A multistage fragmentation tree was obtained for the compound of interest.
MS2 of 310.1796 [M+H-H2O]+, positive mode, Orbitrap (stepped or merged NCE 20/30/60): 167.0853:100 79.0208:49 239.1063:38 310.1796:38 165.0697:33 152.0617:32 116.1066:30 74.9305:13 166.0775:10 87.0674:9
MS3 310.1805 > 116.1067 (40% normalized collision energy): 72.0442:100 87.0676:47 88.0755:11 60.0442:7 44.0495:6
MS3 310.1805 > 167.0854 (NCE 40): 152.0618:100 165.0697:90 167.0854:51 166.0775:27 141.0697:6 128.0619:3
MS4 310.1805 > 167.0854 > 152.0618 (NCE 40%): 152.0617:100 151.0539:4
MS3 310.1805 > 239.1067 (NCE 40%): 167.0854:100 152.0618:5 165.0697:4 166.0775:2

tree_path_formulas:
C20H24NO2+ -(C14H10O)-> C6H14NO+
C20H24NO2+ -(C7H13NO2)-> C13H11+ -(CH3)-> C12H8+
C20H24NO2+ -(C4H9N)-> C16H15O2+
Determine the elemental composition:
C20H25NO3
What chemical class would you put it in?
Diphenylmethanes
Record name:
Benactyzine
Compound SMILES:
CCN(CC)CCOC(=O)C(O)(c1ccccc1)c1ccccc1
